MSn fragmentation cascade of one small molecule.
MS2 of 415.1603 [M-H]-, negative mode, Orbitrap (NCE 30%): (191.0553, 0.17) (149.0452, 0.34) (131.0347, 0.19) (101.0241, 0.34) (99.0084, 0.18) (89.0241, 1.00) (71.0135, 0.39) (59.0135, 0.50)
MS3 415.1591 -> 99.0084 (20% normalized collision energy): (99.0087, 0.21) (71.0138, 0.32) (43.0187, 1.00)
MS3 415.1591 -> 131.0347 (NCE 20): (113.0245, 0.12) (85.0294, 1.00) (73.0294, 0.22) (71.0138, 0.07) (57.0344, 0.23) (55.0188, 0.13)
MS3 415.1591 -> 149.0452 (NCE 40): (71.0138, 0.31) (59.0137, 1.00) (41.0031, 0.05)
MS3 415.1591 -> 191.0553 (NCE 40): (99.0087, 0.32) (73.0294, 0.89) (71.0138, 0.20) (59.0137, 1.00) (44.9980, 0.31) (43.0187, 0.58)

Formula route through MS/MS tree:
C19H27O10- -(C15H24O7)-> C4H3O3-
C19H27O10- -(C14H20O6)-> C5H7O4-
C19H27O10- -(C14H18O5)-> C5H9O5-
C19H27O10- -(C12H16O4)-> C7H11O6-
FORMULA: C19H28O10
SMILES: OCC1(O)COC(OCC2OC(OCCc3ccccc3)C(O)C(O)C2O)C1O
NAME: Icariside D1
